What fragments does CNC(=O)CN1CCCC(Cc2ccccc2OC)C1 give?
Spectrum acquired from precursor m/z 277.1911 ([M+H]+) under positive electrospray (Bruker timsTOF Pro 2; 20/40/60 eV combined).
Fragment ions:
[91.055,0.15] = C7H7+; [121.066,0.11] = C8H9O+; [218.155,0.96] = C14H20NO+; [277.192,1.00] = C16H25N2O2+
CCS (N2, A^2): 167.8
